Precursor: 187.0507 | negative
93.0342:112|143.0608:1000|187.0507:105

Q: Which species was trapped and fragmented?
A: [M-H]-
Q: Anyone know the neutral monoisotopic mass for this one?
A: 188.0586
Q: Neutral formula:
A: C10H8N2O2
Q: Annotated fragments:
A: 143.0608 C9H7N2-
Q: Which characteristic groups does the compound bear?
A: carboxylic acid; benzene ring; pyridine
Q: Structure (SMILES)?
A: Nc1nccc2cc(C(=O)O)ccc12
Q: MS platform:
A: Orbitrap ID-X
Q: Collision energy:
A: merged NCE 20/30/60
